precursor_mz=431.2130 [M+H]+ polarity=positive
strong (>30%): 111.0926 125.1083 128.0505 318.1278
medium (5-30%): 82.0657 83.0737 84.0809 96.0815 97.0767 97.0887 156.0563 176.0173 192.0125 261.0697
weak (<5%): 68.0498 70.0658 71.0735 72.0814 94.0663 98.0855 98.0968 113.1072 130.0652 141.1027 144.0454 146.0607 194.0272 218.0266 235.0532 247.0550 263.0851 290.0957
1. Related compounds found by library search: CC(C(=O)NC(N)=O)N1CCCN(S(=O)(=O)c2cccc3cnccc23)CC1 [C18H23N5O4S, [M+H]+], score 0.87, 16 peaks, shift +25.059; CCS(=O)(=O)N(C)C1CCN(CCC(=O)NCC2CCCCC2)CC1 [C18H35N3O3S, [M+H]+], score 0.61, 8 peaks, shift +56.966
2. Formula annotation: C22H30N4O3S
3. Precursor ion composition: C22H31N4O3S+
4. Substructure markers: 84.0809 = tetrahydropyridinium (piperidine type)
5. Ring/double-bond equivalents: 10
6. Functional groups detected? amide; tertiary amine; sulfonamide; benzene ring; pyridine; piperidine
7. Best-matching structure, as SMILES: S(=O)(=O)(c1cccc2cnccc12)N1CCCN(C(C)C(=O)N2CCCCC2)CC1
8. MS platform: Bruker timsTOF Pro 2
9. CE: 60 eV
10. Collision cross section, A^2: 203.7
